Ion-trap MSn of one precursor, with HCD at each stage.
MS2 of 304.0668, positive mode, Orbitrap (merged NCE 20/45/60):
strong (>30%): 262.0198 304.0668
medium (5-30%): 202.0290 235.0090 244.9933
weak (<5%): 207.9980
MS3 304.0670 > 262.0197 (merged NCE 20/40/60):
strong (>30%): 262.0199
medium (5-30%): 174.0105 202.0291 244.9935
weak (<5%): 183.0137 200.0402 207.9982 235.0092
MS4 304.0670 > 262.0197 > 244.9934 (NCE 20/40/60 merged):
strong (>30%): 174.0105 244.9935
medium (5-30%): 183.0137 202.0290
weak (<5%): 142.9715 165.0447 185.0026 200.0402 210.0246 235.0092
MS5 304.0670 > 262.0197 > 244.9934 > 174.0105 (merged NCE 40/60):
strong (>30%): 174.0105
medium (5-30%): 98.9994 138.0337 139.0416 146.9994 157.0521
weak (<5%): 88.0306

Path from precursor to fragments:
C15H15ClN3S+ -(C3H6)-> C12H9ClN3S+ -(H3N)-> C12H6ClN2S+
- State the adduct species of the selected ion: [M+H]+
- Which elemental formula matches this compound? C15H14ClN3S
- Write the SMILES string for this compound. CC(C)Nc1ncnc2cc(-c3ccc(Cl)cc3)sc12
